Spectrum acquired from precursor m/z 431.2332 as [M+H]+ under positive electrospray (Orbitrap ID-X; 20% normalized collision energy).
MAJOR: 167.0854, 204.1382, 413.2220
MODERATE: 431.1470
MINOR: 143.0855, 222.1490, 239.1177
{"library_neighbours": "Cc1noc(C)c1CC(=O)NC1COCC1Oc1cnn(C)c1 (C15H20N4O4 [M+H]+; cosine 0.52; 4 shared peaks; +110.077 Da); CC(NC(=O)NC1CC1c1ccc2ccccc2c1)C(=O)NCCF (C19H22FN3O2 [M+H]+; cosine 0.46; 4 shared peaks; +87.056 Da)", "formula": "C27H30N2O3", "smiles": "C(NC(=O)NCC(O)(c1ccccc1)C1CCOCC1)(c1ccccc1)c1ccccc1"}
